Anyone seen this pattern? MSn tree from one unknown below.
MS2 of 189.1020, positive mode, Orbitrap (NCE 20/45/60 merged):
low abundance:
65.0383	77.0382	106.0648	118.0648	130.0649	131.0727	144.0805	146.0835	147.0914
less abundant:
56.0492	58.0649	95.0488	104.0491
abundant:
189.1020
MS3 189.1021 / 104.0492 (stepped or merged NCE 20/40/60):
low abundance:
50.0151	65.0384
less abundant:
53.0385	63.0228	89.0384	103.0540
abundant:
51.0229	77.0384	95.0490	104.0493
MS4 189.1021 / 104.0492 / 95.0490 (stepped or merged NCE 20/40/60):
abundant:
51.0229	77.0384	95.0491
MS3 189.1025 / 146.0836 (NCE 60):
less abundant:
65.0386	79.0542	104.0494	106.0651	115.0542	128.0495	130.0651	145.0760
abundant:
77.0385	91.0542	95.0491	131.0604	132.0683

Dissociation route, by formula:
C11H13N2O+, minus C2H3O gives C9H10N2+
1. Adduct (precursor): [M+H]+
2. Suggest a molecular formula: C11H12N2O
3. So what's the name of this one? antipyrine
4. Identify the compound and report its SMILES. Cc1cc(=O)n(-c2ccccc2)n1C
5. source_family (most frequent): Hominidae
